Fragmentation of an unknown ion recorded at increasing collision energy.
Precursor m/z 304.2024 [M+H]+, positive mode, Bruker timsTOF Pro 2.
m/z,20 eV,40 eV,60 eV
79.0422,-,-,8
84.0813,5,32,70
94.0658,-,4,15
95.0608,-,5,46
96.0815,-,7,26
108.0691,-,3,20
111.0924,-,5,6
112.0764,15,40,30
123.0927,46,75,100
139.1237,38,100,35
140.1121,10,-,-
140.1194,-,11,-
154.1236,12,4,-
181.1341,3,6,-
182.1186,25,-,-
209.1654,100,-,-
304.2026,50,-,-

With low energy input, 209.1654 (C12H21N2O+) is the prominent product ion; with high energy input, 123.0927 (C7H11N2+) is.
formula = C17H25N3O2
name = 1-butanoyl-N-ethyl-N-(pyridin-4-yl)piperidine-3-carboxamide
smiles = N1(C(=O)CCC)CCCC(C(=O)N(CC)c2ccncc2)C1
